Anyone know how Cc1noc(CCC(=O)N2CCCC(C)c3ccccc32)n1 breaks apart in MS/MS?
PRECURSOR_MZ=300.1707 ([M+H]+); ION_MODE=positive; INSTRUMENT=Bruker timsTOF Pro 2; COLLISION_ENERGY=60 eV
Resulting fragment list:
strong (>30%): 106.066 [C7H8N+] 120.082 [C8H10N+] 128.051 [C9H6N+]
medium (5-30%): 77.039 [C6H5+] 117.058 [C8H7N+] 118.066 [C8H8N+] 132.045 [C8H6NO+] 132.082 [C9H10N+]
Collision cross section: 170.8
